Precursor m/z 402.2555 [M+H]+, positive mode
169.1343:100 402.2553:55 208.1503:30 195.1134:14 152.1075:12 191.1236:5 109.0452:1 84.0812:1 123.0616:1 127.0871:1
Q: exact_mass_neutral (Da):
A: 401.2479
Q: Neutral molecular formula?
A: C23H32FN3O2
Q: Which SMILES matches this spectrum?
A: O=C(NCC1(c2cccc(F)c2)CCCCC1)NC1CCN(C(=O)C2CC2)CC1
Q: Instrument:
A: Bruker timsTOF Pro 2
Q: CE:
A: 20 eV
Q: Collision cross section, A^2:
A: 194.1
